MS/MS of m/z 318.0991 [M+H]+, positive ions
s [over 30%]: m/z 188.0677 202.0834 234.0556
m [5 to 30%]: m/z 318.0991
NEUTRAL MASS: 317.0922
FORMULA: C12H14F3N5S
PRECURSOR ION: C12H15F3N5S+
SMILES: Cn1nnnc1SCCNCc1ccccc1C(F)(F)F
INSTRUMENT: Orbitrap ID-X
COLLISION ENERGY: NCE 20
